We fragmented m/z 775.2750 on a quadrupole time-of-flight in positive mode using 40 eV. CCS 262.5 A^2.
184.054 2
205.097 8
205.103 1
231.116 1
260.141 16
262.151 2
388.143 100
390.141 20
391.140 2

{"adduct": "[2M+H]+", "formula": "C20H22ClN3O3", "precursor_ion": "C40H45Cl2N6O6+", "fragments": "388.143 C20H23ClN3O3+, 205.097 C11H13N2O2+", "smiles": "c1ccc(N(CC)C(=O)C2CC(=O)N(CCOc3ccccc3Cl)C2)cn1"}
